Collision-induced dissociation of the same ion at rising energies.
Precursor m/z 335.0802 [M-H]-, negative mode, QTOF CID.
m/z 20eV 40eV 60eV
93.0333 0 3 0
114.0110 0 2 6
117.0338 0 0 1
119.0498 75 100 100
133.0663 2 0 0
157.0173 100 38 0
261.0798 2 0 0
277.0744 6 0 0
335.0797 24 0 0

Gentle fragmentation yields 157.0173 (C6H6ClN2O-) as the main ion, while stronger fragmentation makes 119.0498 (C8H7O-) the main ion.
Question: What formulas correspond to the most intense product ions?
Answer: 157.0173 C6H6ClN2O-; 119.0498 C8H7O-
Question: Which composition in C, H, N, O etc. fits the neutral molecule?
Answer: C16H17ClN2O4
Question: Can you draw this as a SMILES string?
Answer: CC(NC(=O)c1cc(Cl)cn1C)c1ccc(OCC(=O)O)cc1
